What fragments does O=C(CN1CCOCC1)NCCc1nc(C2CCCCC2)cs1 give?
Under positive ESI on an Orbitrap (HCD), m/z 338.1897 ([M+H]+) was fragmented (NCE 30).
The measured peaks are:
100.075/99 145.097/15 194.100/100 211.127/3 223.126/3 338.190/27
